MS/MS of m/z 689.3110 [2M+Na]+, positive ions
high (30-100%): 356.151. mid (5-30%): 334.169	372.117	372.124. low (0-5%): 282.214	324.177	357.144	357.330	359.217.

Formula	C16H20FN5O2
Instrument	Bruker timsTOF Pro 2
Collision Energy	20 eV
Ccs	240.2
